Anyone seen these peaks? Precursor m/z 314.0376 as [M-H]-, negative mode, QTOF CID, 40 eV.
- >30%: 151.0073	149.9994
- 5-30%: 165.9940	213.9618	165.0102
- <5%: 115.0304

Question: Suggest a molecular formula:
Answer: C12H14ClN3O3S
Question: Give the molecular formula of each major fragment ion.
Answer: 213.9618 C7H3ClN2O2S-; 151.0073 C7H4ClN2-; 115.0304 C7H3N2-
Question: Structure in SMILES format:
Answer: COCC(C=C)NS(=O)(=O)c1c[nH]c2ncc(Cl)cc12
